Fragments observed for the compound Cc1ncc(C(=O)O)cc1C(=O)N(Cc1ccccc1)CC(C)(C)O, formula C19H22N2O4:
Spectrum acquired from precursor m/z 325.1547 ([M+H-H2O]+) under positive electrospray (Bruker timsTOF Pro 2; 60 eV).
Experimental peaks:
65.0396 17; 91.0539 100 C7H7+; 108.0432 11 C6H6NO+; 136.0412 4; 150.1035 7
